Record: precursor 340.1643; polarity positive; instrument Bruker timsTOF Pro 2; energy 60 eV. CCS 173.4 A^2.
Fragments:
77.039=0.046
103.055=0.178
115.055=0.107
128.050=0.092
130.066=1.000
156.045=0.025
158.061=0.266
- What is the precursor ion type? [M+H]+
- Which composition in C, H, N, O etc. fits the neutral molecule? C17H20F3N3O
- Output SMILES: Oc1nc2ccccc2cc1CNCC1CCN(CC(F)(F)F)C1
